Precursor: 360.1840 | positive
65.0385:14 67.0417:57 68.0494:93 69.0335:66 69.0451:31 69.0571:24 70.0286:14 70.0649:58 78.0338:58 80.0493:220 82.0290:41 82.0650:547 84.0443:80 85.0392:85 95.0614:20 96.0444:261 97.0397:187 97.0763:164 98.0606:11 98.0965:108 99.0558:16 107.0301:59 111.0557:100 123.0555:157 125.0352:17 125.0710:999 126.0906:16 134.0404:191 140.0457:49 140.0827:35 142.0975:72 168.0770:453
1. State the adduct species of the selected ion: [M+H]+
2. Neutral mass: 359.1758
3. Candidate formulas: C18H22FN5O2 (+2.7 ppm), C16H32Cl2FNO2 (-7.5 ppm), C15H23F6N3 (-8.1 ppm); 51 CHNOPSFCl formulas within 10 ppm
4. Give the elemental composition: C18H22FN5O2
5. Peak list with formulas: 168.0770 C7H10N3O2+, 125.0710 C6H9N2O+, 96.0444 C5H6NO+, 82.0650 C5H8N+, 80.0493 C5H6N+
6. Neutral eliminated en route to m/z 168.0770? C11H13FN2
7. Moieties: nitrile; urea; benzene ring; piperidine; aryl fluoride
8. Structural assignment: CC(C)N1C(=O)NC2CN(C(=O)NCc3ccc(C#N)c(F)c3)CCC21
9. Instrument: Bruker timsTOF Pro 2
10. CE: 60 eV
11. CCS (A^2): 177.1
